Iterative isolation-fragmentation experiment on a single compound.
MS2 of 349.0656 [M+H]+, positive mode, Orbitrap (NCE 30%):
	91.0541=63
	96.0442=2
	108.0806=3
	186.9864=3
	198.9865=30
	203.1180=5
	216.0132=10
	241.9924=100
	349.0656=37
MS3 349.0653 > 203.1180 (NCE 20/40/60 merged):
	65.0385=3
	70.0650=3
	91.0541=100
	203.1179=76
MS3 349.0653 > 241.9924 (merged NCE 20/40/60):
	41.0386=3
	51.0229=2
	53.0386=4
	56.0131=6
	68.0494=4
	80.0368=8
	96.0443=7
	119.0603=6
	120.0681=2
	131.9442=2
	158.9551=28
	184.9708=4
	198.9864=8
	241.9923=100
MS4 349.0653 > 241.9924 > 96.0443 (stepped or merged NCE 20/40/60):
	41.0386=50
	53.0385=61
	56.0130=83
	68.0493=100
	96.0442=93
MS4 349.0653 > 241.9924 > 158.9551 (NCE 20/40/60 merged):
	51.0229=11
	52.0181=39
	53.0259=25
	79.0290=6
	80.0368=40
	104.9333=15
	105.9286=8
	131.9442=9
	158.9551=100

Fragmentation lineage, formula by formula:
C15H18BrN4O+ -(C3H3BrN2)-> C12H15N2O+
C15H18BrN4O+ -(C7H9N)-> C8H9BrN3O+ -(C3H3BrN2)-> C5H6NO+
C15H18BrN4O+ -(C7H9N)-> C8H9BrN3O+ -(C4H5NO)-> C4H4BrN2+
Q: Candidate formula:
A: C15H17BrN4O
Q: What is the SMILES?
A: O=C(NCc1ccccc1)N1CC(Cn2cc(Br)cn2)C1
